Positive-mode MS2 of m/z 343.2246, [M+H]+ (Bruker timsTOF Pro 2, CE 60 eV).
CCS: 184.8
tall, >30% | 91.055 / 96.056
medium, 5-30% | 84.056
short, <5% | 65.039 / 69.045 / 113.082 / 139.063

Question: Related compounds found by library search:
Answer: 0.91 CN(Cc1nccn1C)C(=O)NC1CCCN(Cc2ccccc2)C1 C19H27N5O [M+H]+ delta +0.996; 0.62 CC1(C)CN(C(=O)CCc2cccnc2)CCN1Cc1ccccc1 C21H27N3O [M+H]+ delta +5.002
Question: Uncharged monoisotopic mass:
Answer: 342.2168
Question: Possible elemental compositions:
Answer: C10H28ClFN10 (+0.7 ppm), C18H26N6O (+1.5 ppm), C23H28F2 (+4.1 ppm), C11H31N6O4P (+8.4 ppm), C19H31FO4 (-9.7 ppm); 27 CHNOPSFCl formulas within 10 ppm
Question: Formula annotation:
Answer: C18H26N6O
Question: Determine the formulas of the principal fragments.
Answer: 113.082 C4H9N4+, 96.056 C4H6N3+, 91.055 C7H7+, 84.056 C3H6N3+
Question: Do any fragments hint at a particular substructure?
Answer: 91.055 = benzyl/tropylium
Question: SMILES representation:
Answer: CC1CN(Cc2ccccc2)CCC1NC(=O)NCc1ncnn1C
